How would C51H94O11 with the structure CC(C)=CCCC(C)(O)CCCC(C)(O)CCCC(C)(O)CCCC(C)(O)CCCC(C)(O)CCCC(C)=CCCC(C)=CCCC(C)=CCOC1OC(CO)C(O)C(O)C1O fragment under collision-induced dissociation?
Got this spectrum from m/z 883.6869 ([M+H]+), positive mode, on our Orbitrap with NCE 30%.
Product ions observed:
**major [>30%]** 109.1010 95.0853 81.0696 231.0656 149.1323 123.1167 135.1167 121.1010 163.1481 107.0853 175.1483 137.1324 161.1323
**moderate [5-30%]** 203.1796 177.1639 217.1956 147.1169 189.1635 69.0696 133.1010
